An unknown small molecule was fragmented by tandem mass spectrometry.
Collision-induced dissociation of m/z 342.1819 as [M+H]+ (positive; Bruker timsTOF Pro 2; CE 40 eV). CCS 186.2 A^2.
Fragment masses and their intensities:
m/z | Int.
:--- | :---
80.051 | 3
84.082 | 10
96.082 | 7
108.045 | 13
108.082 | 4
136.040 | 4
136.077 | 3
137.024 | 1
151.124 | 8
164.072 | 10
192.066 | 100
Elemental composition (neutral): C19H23N3O3. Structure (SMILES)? CCC(=O)Nc1ccc(O)c(C(=O)N2CCC(n3cccc3)CC2)c1. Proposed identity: N-{4-hydroxy-3-[4-(1H-pyrrol-1-yl)piperidine-1-carbonyl]phenyl}propanamide.
